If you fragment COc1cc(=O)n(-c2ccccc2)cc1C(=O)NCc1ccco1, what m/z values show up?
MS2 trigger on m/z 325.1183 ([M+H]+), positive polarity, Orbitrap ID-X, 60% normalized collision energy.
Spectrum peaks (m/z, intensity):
+++ >30%: 81.0334	245.0923
++ 5-30%: 53.0385	170.0602	200.0708	202.0865	213.0662	257.0923
